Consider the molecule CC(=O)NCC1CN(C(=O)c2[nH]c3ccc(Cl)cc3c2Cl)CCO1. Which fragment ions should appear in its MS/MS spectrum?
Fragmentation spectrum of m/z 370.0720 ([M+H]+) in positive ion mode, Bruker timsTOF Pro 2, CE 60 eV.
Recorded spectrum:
<mass>80.050 98.061 100.077 117.103 156.962 159.115 183.972 211.967</mass>
<rel>3 3 23 6 92 3 100 61</rel>
